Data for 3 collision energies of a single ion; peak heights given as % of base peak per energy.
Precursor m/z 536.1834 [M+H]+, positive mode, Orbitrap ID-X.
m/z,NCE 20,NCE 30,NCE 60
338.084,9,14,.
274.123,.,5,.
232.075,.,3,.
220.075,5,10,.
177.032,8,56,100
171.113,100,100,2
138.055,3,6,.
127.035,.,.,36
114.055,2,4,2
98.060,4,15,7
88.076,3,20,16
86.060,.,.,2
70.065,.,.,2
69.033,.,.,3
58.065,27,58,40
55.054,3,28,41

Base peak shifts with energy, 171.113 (C8H15N2O2+) first, then 177.032 (C8H5F4+) at the top of the ramp.
FRAGMENTS: 177.032 C8H5F4+; 171.113 C8H15N2O2+; 98.060 C5H8NO+; 88.076 C4H10NO+; 58.065 C3H8N+; 55.054 C4H7+
FORMULA: C23H29F4N3O5S
SMILES: CCC(NC(=O)C(CS(=O)(=O)CC1CC1)NC(c1ccc(F)cc1)C(F)(F)F)C(=O)C(=O)NC1CC1
